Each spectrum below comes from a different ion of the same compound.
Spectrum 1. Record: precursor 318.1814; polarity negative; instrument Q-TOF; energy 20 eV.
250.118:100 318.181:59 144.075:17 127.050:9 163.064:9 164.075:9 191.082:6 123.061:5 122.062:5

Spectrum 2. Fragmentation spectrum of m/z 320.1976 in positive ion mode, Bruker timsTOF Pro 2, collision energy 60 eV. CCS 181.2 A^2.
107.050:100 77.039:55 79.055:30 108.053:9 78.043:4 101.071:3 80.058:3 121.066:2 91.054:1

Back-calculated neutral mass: 319.1887 from 318.1814 as [M-H]-; 319.1903 from 320.1976 as [M+H]+.
Question: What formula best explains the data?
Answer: C17H25N3O3
Question: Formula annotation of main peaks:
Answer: from the [M+H]+ precursor, 107.050 C7H7O+, 101.071 C4H9N2O+, 79.055 C6H7+, 77.039 C6H5+
Question: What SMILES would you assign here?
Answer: C1CCCC1Oc1ccccc1CNC(=O)CN(C)CC(N)=O
Question: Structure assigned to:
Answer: 2-[(carbamoylmethyl)(methyl)amino]-N-{[2-(cyclopentyloxy)phenyl]methyl}acetamide
